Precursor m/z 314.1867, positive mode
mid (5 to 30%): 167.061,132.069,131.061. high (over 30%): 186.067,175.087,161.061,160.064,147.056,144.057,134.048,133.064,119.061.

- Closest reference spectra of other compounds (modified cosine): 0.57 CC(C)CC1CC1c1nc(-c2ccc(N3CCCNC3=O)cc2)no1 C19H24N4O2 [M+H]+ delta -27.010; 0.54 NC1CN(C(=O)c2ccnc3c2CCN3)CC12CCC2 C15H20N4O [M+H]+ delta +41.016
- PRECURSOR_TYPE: [M+H]+
- Formula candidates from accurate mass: C18H23N3O2 (+1.3 ppm), C13H23F4N3O (+5.4 ppm), C13H29FNO4P (-7.7 ppm), C14H29ClFNO3 (-8.2 ppm); 26 CHNOPSFCl formulas within 10 ppm
- Based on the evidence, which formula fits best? C18H23N3O2
- Write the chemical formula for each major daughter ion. 186.067 C10H8N3O+, 175.087 C10H11N2O+, 119.061 C7H7N2+
- Which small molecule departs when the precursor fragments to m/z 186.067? C8H16O
- What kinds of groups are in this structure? benzene ring; morpholine
- Enter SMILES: CCn1c(=O)c(N2CC(C)OC(C3CC3)C2)nc2ccccc21
- Which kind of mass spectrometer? Bruker timsTOF Pro 2
- Which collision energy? 60 eV
- CCS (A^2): 176.3
